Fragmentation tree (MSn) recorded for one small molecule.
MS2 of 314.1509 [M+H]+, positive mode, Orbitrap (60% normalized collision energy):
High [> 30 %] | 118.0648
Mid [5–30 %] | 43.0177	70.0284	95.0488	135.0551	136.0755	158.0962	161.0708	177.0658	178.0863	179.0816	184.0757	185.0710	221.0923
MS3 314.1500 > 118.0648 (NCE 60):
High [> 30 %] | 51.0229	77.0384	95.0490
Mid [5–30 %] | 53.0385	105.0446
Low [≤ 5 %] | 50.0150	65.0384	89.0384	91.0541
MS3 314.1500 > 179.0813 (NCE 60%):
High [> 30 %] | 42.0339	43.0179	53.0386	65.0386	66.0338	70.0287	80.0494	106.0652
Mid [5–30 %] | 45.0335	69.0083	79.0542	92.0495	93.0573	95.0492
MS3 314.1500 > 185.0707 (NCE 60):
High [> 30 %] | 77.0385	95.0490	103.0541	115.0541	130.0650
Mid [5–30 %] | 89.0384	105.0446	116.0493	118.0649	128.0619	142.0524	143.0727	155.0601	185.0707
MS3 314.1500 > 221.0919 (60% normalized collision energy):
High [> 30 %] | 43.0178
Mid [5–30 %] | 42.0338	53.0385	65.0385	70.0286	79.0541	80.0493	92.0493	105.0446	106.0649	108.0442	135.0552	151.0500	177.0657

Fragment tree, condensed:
C17H20N3O3+ -(C8H9NO)-> C9H11N2O2+
C17H20N3O3+ -(C6H11NO2)-> C11H9N2O+
C17H20N3O3+ -(C6H7N)-> C11H13N2O3+
Formula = C17H19N3O3
Smiles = CC(=O)c1c(N2CCOCC2)nc(=O)n(-c2ccccc2)c1C
Name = 5-acetyl-6-methyl-4-(4-morpholinyl)-1-phenyl-2(1H)-pyrimidinone
